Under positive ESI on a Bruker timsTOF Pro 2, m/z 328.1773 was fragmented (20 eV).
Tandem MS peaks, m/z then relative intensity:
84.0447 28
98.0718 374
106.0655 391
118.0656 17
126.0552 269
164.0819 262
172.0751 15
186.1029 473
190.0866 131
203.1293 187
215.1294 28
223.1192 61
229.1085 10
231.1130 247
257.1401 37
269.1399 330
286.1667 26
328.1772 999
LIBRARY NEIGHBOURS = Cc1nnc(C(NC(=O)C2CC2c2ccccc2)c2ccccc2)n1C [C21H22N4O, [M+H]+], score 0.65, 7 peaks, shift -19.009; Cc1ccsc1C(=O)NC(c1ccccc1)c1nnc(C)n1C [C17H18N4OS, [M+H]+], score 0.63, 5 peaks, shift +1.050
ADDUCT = [M+H]+
FORMULA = C17H21N5O2
FRAGMENTS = 269.1399 C15H17N4O+; 186.1029 C11H12N3+; 126.0552 C6H8NO2+; 106.0655 C7H8N+; 98.0718 C4H8N3+
SMILES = CC(=O)N1CC(C(=O)NC(c2ccccc2)c2nnc(C)n2C)C1
